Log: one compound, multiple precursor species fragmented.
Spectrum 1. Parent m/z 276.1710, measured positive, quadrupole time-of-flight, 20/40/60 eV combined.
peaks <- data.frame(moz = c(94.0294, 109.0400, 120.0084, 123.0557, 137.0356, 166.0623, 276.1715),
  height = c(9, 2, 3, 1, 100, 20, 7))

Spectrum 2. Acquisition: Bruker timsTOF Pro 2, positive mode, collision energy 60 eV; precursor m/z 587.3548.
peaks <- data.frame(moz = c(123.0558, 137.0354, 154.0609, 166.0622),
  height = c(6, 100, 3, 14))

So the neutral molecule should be 293.1743 from 276.1710 as [M+H-H2O]+; 293.1738 from 587.3548 as [2M+H]+.
1. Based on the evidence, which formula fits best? C15H23N3O3
2. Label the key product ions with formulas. from the [2M+H]+ precursor, 166.0622 C7H8N3O2+; 137.0354 C6H5N2O2+; 123.0558 C6H7N2O+
3. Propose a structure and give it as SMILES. CC(C)(CNC(=O)c1cc(C(N)=O)c[nH]1)C1(O)CCCC1
4. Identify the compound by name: N2-[2-(1-hydroxycyclopentyl)-2-methylpropyl]-1H-pyrrole-2,4-dicarboxamide
